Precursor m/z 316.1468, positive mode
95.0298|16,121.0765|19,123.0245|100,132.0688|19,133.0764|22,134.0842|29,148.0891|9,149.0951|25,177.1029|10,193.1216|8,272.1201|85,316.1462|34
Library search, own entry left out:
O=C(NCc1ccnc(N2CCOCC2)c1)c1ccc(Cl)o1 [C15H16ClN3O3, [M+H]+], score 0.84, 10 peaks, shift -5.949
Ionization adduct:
[M+H]+
Monoisotopic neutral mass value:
315.1383
Possible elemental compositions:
C9H20ClF2N7O (+3.0 ppm), C8H20F2N7O2P (+3.5 ppm), C17H18FN3O2 (+3.9 ppm), C8H22ClN7O4 (-8.4 ppm); 35 CHNOPSFCl formulas within 10 ppm
Formula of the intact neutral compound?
C17H18FN3O2
Identify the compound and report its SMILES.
O=C(NCc1ccnc(N2CCOCC2)c1)c1cccc(F)c1
Instrument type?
Bruker timsTOF Pro 2
Which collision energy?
40 eV
